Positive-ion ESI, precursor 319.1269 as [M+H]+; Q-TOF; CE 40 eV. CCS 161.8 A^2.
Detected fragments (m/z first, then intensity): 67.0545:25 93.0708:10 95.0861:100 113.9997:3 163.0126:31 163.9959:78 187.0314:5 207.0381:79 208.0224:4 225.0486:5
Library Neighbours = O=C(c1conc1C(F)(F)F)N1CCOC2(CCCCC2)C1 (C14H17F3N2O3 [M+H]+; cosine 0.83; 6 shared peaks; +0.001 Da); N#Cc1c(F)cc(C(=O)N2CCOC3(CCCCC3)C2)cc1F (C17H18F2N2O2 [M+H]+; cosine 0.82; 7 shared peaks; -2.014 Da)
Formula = C14H17F3N2O3
Smiles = O=C(c1ncoc1C(F)(F)F)N1CCOC2(CCCCC2)C1
